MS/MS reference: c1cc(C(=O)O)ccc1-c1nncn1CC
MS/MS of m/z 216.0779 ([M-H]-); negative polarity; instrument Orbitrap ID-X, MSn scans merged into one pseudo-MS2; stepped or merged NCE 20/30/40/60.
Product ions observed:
41.014, 0.036; 69.045, 0.592
102.034, 0.055; 115.030, 0.072
116.050, 0.094; 143.048, 0.204 <C8H5N3->
144.056, 1.000 <C8H6N3->; 146.035, 0.051
216.077, 0.164 <C11H10N3O2->
